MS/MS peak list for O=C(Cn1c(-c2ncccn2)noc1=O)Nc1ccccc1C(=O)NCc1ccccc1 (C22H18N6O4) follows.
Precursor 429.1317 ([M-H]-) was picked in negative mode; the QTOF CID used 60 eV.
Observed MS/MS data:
92.0507 100 C6H6N-
104.0508 6 C7H6N-
163.0264 55 C6H3N4O2-
208.0763 8 C14H10NO-
225.1044 20 C14H13N2O-
233.0722 29 C15H9N2O-
235.0853 5 C10H11N4O3-
251.0823 7 C15H11N2O2-
